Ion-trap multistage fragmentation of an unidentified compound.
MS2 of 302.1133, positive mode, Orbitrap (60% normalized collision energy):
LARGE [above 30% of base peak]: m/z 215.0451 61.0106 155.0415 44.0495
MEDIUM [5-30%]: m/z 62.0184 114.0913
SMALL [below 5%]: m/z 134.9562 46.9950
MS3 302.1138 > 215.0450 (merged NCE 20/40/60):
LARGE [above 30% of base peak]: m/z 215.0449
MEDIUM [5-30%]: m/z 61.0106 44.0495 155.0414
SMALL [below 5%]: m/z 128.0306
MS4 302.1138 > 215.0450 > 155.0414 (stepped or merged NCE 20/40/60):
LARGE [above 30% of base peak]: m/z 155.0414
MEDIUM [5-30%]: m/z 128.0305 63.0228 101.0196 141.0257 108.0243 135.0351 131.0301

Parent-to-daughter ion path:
C13H18F2N3OS+ -(C4H9NO)-> C9H9F2N2S+ -(C2H4S)-> C7H5F2N2+
- which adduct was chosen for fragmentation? [M+H]+
- Write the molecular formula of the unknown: C13H17F2N3OS
- Top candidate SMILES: Fc1cc(F)cc(NC(=S)NCCN2CCOCC2)c1
